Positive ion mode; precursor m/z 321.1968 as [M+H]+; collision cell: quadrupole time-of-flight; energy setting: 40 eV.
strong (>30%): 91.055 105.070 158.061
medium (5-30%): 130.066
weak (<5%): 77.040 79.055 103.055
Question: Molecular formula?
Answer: C21H24N2O
Question: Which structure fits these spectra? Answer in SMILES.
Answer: CC(C)(C)C(NCc1cc2ccccc2[nH]c1=O)c1ccccc1
